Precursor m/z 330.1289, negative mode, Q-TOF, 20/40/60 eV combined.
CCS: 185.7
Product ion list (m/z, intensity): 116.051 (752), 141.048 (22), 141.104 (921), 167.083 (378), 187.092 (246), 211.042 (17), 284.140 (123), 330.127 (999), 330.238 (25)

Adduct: [M-H]-
Formula: C17H21N3O2S
Smiles: c1ccc2[nH]cc(C(=O)N3CSCC3C(=O)NCC(C)C)c2c1
